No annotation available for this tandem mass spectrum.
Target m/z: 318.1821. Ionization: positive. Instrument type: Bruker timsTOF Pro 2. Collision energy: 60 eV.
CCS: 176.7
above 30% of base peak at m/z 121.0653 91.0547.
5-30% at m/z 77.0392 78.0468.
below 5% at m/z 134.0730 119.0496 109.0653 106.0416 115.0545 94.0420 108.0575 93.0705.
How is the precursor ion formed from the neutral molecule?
[M+H]+
Precursor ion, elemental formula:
C17H24N3O3+
Fragmentation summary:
121.0653 C8H9O+; 91.0547 C7H7+; 77.0392 C6H5+
Informative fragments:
91.0547 = benzyl/tropylium; 77.0392 = phenyl
Which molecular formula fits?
C17H23N3O3
How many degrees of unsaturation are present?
8
Which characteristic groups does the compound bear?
methoxy; tertiary amine; benzene ring; morpholine
What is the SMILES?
COc1ccc(C(C)CN2CCOCC2c2nc(C)no2)cc1
